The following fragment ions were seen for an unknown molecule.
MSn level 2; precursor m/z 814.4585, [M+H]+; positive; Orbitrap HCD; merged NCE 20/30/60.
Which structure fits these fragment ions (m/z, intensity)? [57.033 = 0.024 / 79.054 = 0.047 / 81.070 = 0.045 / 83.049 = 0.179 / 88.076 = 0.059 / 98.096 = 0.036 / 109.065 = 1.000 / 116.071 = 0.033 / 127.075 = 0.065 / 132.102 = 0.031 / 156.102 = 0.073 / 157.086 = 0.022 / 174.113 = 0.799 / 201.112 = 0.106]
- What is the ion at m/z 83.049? C5H7O+
- What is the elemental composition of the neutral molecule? C41H67NO15
- Which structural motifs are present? ester, lactone, aldehyde, alcohol, methoxy, tertiary amine
- 2D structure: CCC(=O)OC1CC(=O)OC(C)CC=CC=CC(O)C(C)CC(CC=O)C(OC2OC(C)C(OC3CC(C)(O)C(OC(=O)CC)C(C)O3)C(N(C)C)C2O)C1OC
- Putative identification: Midecamycin
- It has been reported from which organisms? Streptomyces mycarofaciens, Streptomyces fradiae
